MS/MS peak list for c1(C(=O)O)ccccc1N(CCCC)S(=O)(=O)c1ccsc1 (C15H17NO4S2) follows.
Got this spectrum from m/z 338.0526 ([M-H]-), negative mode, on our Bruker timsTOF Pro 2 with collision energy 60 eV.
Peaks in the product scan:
80.9794  21.2 C4HS-, 81.9871  7.9 C4H2S-, 82.9952  100.0 C4H3S-, 91.0415  4.6, 92.0494  5.7 C6H6N-, 129.0577  3.8, 130.0652  5.2 C9H8N-, 140.0501  21.8, 142.0654  4.4, 146.9588  5.5 C4H3O2S2-, 159.0274  8.9, 172.0231  10.8, 173.0298  10.3, 174.0373  3.1, 186.0375  2.9, 237.9992  4.4 C10H8NO2S2-
